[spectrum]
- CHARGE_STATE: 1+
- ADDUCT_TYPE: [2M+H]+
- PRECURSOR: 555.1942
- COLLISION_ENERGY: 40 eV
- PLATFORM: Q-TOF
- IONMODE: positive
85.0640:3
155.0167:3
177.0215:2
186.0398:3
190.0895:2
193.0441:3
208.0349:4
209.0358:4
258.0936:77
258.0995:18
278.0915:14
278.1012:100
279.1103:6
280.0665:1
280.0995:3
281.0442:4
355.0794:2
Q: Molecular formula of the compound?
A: C12H14F3NO3
Q: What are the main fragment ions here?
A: 258.0936 C12H14F2NO3+
Q: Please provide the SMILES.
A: Cc1cc(C(=O)N2CC(C)(CO)C2)c(C(F)(F)F)o1
